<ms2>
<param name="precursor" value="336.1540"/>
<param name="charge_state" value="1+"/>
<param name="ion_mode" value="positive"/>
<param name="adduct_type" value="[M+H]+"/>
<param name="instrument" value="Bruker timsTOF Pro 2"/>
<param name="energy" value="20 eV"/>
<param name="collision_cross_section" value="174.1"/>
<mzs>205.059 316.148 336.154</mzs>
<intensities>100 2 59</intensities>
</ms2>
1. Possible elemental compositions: C14H20F3N3O3 (+3.1 ppm), C14H23F2N3O2S (-3.5 ppm), C13H22FN3O6 (-7.6 ppm), C15H26ClNO5 (-9.6 ppm), C11H22ClF4N5 (-9.7 ppm); 45 CHNOPSFCl formulas within 10 ppm
2. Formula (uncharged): C14H20F3N3O3
3. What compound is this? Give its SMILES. CC(C)CC(NC(=O)CC(c1nccn1C)C(F)(F)F)C(=O)O
4. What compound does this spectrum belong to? (2S)-4-methyl-2-[4,4,4-trifluoro-3-(1-methyl-1H-imidazol-2-yl)butanamido]pentanoic acid
